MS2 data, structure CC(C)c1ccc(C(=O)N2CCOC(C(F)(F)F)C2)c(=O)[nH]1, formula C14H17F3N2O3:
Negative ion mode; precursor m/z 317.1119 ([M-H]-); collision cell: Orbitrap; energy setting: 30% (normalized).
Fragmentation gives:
    66.0344,3 = C4H4N-
    68.9952,34 = CF3-
    84.0450,9 = C4H6NO-
    111.0058,3 = C3H2F3O-
    112.9852,3
    136.0762,28 = C8H10NO-
    180.0660,100
    187.0869,3 = C11H11N2O-
    190.0741,3 = C10H10N2O2-
    201.1027,6 = C12H13N2O-
    205.0976,7 = C11H13N2O2-
    219.1132,29 = C12H15N2O2-
    229.0976,10 = C13H13N2O2-
    247.1082,17 = C13H15N2O3-
    273.0851,4 = C12H12F3N2O2-
    317.1113,43 = C14H16F3N2O3-
